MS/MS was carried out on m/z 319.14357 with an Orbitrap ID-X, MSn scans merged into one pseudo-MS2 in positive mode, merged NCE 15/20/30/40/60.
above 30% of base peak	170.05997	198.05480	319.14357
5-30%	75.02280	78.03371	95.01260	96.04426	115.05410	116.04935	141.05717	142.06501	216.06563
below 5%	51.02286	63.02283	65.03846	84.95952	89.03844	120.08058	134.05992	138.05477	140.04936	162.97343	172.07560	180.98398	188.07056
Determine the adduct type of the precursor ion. [M+H]+
MS2 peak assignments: 198.05480 C12H8NO2+, 170.05997 C11H8NO+, 141.05717 C10H7N+, 96.04426 C5H6NO+, 78.03371 C5H4N+
What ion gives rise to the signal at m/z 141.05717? C10H7N+
Neutral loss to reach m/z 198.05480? C8H11N
What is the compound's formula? C20H18N2O2
Unsaturation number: 13
Can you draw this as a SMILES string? Cc1ccc(NC(=O)c2cccc(Oc3ccccn3)c2)cc1C
What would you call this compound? N-(3,4-dimethylphenyl)-3-(pyridin-2-yloxy)benzamide
